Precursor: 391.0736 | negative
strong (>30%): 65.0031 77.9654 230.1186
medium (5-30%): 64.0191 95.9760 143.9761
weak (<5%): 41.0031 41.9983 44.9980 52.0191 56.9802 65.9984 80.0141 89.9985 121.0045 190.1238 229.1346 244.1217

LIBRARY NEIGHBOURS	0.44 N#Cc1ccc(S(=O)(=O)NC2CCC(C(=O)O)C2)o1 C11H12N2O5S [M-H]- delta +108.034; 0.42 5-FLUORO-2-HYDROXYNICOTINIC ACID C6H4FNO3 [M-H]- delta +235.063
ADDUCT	[M+HCOO]-
FORMULA	C14H19ClN2O4S
PRECURSOR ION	C15H20ClN2O6S-
SMILES	C1(C(C)NC(=O)c2cc(S(N)(=O)=O)c(Cl)o2)CC2CCC1C2
NAME	N-(1-{bicyclo[2.2.1]heptan-2-yl}ethyl)-5-chloro-4-sulfamoylfuran-2-carboxamide
INSTRUMENT	Orbitrap ID-X
COLLISION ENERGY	NCE 60%
